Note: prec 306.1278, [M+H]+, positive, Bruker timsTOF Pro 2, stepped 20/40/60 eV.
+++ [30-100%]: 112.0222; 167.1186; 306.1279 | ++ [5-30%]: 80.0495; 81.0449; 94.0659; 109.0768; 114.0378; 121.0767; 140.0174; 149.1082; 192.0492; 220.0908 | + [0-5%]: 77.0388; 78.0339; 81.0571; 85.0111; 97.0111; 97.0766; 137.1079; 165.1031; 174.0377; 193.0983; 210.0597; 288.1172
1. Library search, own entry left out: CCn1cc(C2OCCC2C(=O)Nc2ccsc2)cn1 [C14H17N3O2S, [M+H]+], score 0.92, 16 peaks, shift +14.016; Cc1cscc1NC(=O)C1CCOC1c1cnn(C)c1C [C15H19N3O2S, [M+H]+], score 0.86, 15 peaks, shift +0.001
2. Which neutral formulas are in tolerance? C7H21ClFN7OS (+1.4 ppm), C15H19N3O2S (+2.4 ppm), C12H17F6NO (-3.0 ppm), C12H17F2N3O4 (+5.9 ppm), C9H19ClF3N5O (-8.2 ppm); 39 CHNOPSFCl formulas within 10 ppm
3. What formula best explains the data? C15H19N3O2S
4. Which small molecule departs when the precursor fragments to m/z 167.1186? C6H5NOS
5. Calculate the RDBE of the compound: 8
6. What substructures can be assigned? amide; thiophene; pyrazole
7. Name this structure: (2S,3S)-2-(1-ethyl-1H-pyrazol-4-yl)-N-(4-methylthiophen-3-yl)oxolane-3-carboxamide
8. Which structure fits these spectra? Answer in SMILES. CCn1cc(C2OCCC2C(=O)Nc2cscc2C)cn1
